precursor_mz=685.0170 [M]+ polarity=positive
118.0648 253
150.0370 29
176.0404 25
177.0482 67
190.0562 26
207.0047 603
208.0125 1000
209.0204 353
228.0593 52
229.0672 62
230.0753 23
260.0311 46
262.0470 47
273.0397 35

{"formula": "C22H22N8O8PS4+", "fragments": "260.0311 C12H10N3S2+, 209.0204 C9H9N2S2+, 207.0047 C9H7N2S2+, 177.0482 C9H9N2S+", "class": "Organoheterocyclic compounds > Lactams > Beta lactams", "name": "ceftaroline", "smiles": "CCON=C(C(=O)NC1C(=O)N2C(C(=O)O)=C(Sc3nc(-c4cc[n+](C)cc4)cs3)CSC12)c1nsc(NP(=O)(O)O)n1", "instrument": "Orbitrap ID-X", "collision_energy": "60% (normalized)"}
